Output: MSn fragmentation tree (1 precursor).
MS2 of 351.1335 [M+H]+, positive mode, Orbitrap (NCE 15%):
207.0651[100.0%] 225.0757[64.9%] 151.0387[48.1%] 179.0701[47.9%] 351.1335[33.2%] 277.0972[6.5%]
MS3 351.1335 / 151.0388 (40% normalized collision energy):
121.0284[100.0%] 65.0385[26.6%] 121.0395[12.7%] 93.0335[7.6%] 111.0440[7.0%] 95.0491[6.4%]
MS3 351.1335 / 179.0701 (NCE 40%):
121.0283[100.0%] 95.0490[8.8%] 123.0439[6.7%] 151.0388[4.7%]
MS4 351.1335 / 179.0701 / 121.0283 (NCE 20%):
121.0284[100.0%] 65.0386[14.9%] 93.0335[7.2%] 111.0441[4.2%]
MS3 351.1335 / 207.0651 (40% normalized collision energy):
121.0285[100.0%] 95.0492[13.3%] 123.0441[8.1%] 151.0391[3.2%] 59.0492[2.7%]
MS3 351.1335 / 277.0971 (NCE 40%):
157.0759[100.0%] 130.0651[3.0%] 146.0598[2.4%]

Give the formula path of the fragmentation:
C20H19N2O4+, minus C12H12N2O gives C8H7O3+
C20H19N2O4+, minus C10H8N2O gives C10H11O3+, minus C3H6O gives C7H5O2+
C20H19N2O4+, minus C9H8N2 gives C11H11O4+
C20H19N2O4+, minus C3H6O2 gives C17H13N2O2+
Molecular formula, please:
C20H18N2O4
Resolved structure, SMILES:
n1cc(C(=O)c2ccccc2OCC(=O)OCC)cn1-c1ccccc1
